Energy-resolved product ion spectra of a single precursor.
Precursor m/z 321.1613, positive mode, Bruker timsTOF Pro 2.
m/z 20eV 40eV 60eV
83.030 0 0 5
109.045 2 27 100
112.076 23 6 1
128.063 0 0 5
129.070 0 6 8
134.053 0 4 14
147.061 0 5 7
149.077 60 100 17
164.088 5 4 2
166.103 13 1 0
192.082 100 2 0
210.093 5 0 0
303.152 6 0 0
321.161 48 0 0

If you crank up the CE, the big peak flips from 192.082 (C11H11FNO+) to 109.045 (C7H6F+).
1. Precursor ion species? [M+H]+
2. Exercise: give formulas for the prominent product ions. 192.082 C11H11FNO+; 166.103 C10H13FN+; 149.077 C10H10F+; 134.053 C9H7F+; 112.076 C6H10NO+; 109.045 C7H6F+
3. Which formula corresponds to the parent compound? C17H21FN2O3
4. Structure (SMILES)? O=C(O)C1CCC(NC(=O)N2CCC(c3ccccc3F)C2)C1
